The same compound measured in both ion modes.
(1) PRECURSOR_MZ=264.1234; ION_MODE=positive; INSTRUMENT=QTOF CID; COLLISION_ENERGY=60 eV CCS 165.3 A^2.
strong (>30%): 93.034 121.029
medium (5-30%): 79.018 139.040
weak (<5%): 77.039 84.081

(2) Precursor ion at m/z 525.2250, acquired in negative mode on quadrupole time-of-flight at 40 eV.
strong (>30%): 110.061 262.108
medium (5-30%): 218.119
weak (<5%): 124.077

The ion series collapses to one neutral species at 263.1161 from 264.1234 as [M+H]+, 263.1161 from 525.2250 as [2M-H]-.
Best-fit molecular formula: C14H17NO4. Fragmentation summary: from the [M+H]+ precursor, 139.040 C7H7O3+; 121.029 C7H5O2+; 93.034 C6H5O+; 84.081 C5H10N+; 79.018 C5H3O+. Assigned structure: Cc1oc(CNC(=O)CC2C=CCC2)cc1C(=O)O.
